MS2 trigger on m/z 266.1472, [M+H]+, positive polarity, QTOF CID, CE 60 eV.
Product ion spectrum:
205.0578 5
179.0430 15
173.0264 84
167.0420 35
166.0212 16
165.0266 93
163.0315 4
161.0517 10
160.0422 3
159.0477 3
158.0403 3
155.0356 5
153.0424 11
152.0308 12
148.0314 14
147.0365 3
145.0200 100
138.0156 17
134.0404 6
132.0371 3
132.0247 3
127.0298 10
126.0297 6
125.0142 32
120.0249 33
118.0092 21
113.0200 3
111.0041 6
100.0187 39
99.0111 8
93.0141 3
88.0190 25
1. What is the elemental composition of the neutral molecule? C14H17F2N3
2. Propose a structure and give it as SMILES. CN(C)C1CCN(c2c(F)cc(C#N)cc2F)CC1
